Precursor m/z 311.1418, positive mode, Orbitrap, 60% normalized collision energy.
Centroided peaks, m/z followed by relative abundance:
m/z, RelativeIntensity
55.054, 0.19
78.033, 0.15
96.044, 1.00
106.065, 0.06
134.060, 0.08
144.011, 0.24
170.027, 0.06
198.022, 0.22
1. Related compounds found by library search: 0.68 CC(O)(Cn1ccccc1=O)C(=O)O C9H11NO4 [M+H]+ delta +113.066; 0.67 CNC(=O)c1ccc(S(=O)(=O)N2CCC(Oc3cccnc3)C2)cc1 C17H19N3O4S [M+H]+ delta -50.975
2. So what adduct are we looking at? [M+H]+
3. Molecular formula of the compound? C15H22N2O3S
4. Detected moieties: amide, sulfone, pyridine
5. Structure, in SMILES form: C1CCCC(N(C)C(=O)C(C)S(=O)(=O)c2ccccn2)C1
